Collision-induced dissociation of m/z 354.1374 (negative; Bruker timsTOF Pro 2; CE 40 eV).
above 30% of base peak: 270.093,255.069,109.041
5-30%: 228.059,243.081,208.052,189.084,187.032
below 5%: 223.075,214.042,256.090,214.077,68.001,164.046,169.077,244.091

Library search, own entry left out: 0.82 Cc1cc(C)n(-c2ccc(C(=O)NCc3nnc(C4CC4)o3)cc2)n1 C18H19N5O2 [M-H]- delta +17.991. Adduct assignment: [M-H]-. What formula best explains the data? C18H18FN5O2. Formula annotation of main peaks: 228.059 C12H7FN3O-, 214.077 C12H9FN3-, 214.042 C11H5FN3O-, 208.052 C12H6N3O-, 189.084 C11H10FN2-, 164.046 C7H6N3O2-, 109.041 C5H5N2O-, 68.001 C2N2O-. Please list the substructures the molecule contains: amide; benzene ring; pyrazole; aryl fluoride. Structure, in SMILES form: o1c(CNC(=O)c2ccc(-n3nc(C)cc3C)c(F)c2)nnc1C1CC1. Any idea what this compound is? N-[(5-cyclopropyl-1,3,4-oxadiazol-2-yl)methyl]-4-(3,5-dimethyl-1H-pyrazol-1-yl)-3-fluorobenzamide.
